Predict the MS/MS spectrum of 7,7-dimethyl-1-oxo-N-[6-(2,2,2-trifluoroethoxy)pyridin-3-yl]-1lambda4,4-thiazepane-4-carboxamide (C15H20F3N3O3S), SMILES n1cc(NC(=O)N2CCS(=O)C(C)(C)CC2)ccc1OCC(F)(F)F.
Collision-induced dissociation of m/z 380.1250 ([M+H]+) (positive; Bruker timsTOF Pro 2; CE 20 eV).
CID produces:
94.033 31
106.033 187 C3H8NOS+
162.095 810 C7H16NOS+
188.075 38
219.038 999
312.063 46 C10H13F3N3O3S+
380.125 159 C15H21F3N3O3S+
